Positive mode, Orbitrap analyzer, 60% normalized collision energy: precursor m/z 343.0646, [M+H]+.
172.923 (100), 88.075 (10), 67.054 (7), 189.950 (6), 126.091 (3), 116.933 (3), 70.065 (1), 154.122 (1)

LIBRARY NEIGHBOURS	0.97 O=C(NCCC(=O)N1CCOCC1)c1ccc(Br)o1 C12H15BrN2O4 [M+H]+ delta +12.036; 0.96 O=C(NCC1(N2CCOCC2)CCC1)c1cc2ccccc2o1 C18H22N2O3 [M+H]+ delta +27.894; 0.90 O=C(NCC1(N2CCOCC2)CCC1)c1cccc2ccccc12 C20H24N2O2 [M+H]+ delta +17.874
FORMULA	C14H19BrN2O3
SMILES	c1(C(=O)NCC2(N3CCOCC3)CCC2)ccc(Br)o1
